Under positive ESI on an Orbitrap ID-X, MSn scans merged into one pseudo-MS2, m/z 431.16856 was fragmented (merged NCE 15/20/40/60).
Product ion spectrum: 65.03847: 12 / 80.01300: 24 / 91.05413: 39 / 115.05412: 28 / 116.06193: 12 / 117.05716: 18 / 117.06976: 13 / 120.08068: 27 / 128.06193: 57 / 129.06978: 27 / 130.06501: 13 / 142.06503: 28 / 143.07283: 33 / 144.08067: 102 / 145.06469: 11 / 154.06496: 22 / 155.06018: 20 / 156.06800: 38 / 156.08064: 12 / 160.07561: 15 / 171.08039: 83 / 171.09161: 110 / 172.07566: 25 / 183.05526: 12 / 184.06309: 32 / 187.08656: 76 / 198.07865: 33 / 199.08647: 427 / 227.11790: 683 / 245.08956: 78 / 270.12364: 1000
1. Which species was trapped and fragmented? [M+H]+
2. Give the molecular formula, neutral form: C22H21F3N4O2
3. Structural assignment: Cc1ccc(-c2ccc(=O)n(CCCNC(=O)Nc3cccc(C(F)(F)F)c3)n2)cc1
